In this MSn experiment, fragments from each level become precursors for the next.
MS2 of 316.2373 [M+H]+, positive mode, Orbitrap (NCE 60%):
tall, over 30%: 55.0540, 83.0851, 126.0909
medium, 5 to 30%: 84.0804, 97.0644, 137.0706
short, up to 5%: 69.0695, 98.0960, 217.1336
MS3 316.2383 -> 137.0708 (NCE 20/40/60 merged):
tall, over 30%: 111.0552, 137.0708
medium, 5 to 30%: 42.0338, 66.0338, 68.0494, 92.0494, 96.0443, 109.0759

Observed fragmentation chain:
C19H30N3O+ -(C12H21N)-> C7H9N2O+
1. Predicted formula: C19H29N3O
2. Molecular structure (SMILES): Cc1cccc(N2CCN(C(=O)N3CCC(C)CC3)CC2)c1C
